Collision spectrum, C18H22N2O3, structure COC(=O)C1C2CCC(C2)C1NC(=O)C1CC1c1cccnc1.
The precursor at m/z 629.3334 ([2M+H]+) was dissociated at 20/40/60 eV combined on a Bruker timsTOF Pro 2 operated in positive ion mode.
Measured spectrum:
Major [> 30 %]: 315.169 [C18H23N2O3+] | Moderate [5–30 %]: 146.061 [C9H8NO+] | Minor [≤ 5 %]: 138.090 [C8H12NO+], 121.063
